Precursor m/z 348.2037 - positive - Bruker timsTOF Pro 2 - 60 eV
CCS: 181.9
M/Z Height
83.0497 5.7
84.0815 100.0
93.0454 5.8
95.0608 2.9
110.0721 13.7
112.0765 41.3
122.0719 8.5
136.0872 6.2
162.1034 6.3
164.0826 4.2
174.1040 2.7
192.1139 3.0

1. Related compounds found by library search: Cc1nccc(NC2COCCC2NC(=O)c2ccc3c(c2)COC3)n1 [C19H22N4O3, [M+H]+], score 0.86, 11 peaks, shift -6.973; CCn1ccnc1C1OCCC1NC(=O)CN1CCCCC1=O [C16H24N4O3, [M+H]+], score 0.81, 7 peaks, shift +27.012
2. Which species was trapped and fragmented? [M+H]+
3. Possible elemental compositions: C17H25N5O3 (+2.0 ppm), C15H30N3O4P (-2.8 ppm), C12H23F2N9O (-8.5 ppm); 24 CHNOPSFCl formulas within 10 ppm
4. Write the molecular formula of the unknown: C17H25N5O3
5. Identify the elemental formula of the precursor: C17H26N5O3+
6. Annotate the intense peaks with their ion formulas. 162.1034 C9H12N3+, 136.0872 C7H10N3+, 122.0719 C6H8N3+, 112.0765 C6H10NO+, 110.0721 C5H8N3+, 93.0454 C5H5N2+, 84.0815 C5H10N+, 83.0497 C5H7O+
7. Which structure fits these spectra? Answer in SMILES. Cc1nccc(NC2COCCC2NC(=O)CN2CCCCC2=O)n1
8. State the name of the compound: N-[(3S,4S)-3-[(2-methylpyrimidin-4-yl)amino]oxan-4-yl]-2-(2-oxopiperidin-1-yl)acetamide
